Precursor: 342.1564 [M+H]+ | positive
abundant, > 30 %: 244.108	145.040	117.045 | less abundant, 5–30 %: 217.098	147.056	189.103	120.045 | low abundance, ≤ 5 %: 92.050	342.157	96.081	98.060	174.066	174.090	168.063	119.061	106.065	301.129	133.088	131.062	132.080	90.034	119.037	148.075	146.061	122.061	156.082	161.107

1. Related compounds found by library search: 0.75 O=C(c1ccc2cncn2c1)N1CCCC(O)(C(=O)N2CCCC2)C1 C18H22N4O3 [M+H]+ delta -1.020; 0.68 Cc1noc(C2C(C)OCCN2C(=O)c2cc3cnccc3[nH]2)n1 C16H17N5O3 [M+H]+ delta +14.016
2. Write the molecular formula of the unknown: C17H19N5O3
3. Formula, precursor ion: C17H20N5O3+
4. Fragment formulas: 244.108 C13H14N3O2+; 145.040 C8H5N2O+; 117.045 C7H5N2+
5. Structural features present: amide, alcohol, pyridine, piperidine, imidazole
6. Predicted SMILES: Cc1noc(CC2(O)CCCN(C(=O)c3ccc4cncn4c3)C2)n1
7. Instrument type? Bruker timsTOF Pro 2
8. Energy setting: 40 eV
9. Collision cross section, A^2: 176.0
